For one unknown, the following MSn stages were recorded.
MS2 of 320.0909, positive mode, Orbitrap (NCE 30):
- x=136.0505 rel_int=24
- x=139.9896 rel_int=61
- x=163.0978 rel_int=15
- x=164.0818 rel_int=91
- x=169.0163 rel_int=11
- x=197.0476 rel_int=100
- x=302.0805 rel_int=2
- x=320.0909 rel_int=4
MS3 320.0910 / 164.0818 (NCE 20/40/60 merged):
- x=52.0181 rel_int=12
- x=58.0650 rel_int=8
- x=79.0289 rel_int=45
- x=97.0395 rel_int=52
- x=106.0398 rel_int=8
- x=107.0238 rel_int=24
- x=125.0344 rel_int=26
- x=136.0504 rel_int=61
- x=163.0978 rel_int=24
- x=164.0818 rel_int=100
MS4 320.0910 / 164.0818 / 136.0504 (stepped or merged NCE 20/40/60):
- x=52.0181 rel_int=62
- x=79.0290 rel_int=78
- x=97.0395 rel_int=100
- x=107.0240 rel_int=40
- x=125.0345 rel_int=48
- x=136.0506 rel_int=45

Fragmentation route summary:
C14H15ClN5O2+, minus C6H5ClN2O gives C8H10N3O+, minus C2H4 gives C6H6N3O+
Identify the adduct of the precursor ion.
[M+H]+
Elemental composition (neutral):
C14H14ClN5O2
Give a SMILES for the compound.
C(=O)(NCCCNC(=O)c1cnccn1)c1cccnc1Cl
